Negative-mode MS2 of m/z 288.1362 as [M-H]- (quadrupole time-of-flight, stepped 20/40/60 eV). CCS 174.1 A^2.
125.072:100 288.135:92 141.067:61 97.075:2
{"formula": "C15H19N3O3", "groups": "amide; benzene ring", "smiles": "CCOc1ccc(-c2nonc2NC(=O)CC(C)C)cc1"}
